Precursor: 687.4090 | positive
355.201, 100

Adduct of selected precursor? [2M+Na]+
Determine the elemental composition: C19H28N2O3
MS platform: Bruker timsTOF Pro 2
Which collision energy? 40 eV
CCS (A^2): 267.1
